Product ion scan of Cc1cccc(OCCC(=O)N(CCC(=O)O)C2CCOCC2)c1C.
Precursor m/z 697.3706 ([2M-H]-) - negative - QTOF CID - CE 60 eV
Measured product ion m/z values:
```
- (121.0656 38%)
- (154.0873 100%)
- (226.1079 39%)
```
CCS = 276.6
